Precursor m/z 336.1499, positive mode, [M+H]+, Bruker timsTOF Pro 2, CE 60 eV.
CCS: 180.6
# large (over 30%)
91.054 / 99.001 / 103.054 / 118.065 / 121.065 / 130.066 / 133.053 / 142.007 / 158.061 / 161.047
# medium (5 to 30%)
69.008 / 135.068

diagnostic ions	91.054 = benzyl/tropylium
formula	C15H21N5O2S
groups	methoxy, tertiary amine, urea, benzene ring
smiles	c1(C(CNC(=O)Nc2nnc(C)s2)N(C)C)ccccc1OC
